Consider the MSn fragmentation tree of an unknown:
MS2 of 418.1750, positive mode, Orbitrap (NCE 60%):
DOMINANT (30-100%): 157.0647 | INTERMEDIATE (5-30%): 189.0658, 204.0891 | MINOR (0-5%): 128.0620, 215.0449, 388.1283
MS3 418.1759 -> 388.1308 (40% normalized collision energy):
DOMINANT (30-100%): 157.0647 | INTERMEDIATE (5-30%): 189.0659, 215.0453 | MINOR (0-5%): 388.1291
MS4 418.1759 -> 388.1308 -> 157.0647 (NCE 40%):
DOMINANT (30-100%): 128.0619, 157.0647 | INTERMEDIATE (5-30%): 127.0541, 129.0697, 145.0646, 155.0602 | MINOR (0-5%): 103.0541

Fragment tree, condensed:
C24H24N3O4+ -(C2H6)-> C22H18N3O4+ -(C11H9N3O3)-> C11H9O+
{"adduct": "[M+H]+", "formula": "C24H23N3O4", "smiles": "COc1ccc(OC)c(-c2cc(C(=O)NCc3ccc(-c4ccoc4)cc3)n(C)n2)c1"}
